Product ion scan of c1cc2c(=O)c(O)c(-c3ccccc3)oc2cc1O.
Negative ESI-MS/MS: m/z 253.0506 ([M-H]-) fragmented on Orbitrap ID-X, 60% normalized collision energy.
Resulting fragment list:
41.0029(124) 91.0186(291) 92.0264(303) 120.0214(144) 152.0628(216) 153.0707(189) 169.0656(283) 180.0578(623) 195.0448(890) 197.0605(524) 208.0527(984) [C14H8O2-] 223.0399(547) 224.0477(140) 225.0555(209) [C14H9O3-] 236.0477(311) [C15H8O3-] 253.0505(1000) [C15H9O4-]
